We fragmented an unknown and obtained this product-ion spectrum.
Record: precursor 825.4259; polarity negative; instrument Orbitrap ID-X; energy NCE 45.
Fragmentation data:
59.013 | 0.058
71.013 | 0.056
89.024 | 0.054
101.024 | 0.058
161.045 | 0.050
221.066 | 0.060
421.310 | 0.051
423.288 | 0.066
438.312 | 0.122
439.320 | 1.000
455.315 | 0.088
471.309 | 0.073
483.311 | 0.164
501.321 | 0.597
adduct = [M-H]-
precursor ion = C42H65O16-
diagnostic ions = 59.013 = acetate or sugar cross-ring ion
formula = C42H66O16
groups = carboxylic acid, ester, alcohol, glycoside
smiles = CC1(C)CCC2(C(=O)OC3OC(COC4OC(CO)C(O)C(O)C4O)C(O)C(O)C3O)CCC3(C)C(=CCC4C5(C)CCC(O)C(C)(C(=O)O)C5CCC43C)C2C1O
name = 6-O-Hexopyranosyl-1-O-(3,19,23-trihydroxy-23,28-dioxoolean-12-en-28-yl)hexopyranose
